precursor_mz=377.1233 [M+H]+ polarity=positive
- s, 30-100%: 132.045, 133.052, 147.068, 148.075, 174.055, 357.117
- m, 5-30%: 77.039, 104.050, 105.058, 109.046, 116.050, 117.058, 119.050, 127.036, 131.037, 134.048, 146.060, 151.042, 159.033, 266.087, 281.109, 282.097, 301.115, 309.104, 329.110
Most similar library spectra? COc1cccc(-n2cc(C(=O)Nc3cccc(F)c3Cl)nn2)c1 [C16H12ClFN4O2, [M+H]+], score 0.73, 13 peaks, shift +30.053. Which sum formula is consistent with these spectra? C18H15F3N4O2. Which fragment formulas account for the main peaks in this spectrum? 357.117 C18H15F2N4O2+. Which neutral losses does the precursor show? FH (hydrogen fluoride) to 357.117. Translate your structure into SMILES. COc1cccc(-n2cc(C(=O)NCC(F)(F)c3cccc(F)c3)nn2)c1. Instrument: Bruker timsTOF Pro 2. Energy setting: stepped 20/40/60 eV.
